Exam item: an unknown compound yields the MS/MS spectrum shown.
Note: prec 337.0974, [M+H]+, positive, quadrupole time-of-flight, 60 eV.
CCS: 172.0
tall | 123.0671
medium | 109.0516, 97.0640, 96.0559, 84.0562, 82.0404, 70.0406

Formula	C14H16N4O4S
Smiles	COC(=O)c1cccc(S(=O)(=O)N2CCCn3ncnc32)c1C
